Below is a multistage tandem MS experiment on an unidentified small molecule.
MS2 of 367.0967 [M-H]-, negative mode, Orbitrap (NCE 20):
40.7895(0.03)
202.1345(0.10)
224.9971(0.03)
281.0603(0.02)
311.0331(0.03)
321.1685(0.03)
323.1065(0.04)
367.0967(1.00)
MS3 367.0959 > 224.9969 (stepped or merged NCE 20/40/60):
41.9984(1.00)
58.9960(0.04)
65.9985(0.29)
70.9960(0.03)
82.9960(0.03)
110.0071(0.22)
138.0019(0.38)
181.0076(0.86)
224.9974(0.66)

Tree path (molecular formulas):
C16H19N2O6S- -(C8H14O2)-> C8H5N2O4S-
Question: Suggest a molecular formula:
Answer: C16H20N2O6S
Question: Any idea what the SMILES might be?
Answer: Cc1c(C(=O)O)sc2[nH]c(=O)n(C(C)(C)C(=O)OC(C)(C)C)c(=O)c12
